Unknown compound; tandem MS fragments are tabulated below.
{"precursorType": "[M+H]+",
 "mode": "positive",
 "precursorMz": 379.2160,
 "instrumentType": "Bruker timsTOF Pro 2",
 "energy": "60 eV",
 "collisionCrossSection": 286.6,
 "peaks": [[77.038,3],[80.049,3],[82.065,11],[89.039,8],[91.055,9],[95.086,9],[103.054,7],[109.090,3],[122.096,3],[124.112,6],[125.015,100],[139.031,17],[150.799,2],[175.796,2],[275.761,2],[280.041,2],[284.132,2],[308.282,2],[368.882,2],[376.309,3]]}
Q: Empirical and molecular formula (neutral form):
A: C21H31ClN2O2
Q: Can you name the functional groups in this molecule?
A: alcohol; urea; benzene ring; piperidine; aryl chloride
Q: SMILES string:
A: CC(C)(C)CC(NC(=O)N1CCC(O)(C2CC2)CC1)c1ccc(Cl)cc1
